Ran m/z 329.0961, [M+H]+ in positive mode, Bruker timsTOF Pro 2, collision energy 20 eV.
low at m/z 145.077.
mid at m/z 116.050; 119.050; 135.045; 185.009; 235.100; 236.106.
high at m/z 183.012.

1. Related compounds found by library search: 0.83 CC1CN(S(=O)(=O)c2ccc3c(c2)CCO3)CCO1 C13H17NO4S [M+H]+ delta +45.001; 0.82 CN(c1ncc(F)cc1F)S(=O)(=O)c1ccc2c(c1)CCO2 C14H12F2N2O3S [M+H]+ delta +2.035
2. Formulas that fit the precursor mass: C8H16F4N2O7 (-1.6 ppm), C17H16N2O3S (+2.0 ppm), C10H10F6N6 (+5.2 ppm), C13H16N2O8 (-5.6 ppm), C9H21ClN6OS2 (-5.7 ppm); 79 CHNOPSFCl formulas within 10 ppm
3. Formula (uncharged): C17H16N2O3S
4. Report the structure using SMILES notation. CN(Cc1cccc(C#N)c1)S(=O)(=O)c1ccc2c(c1)CCO2
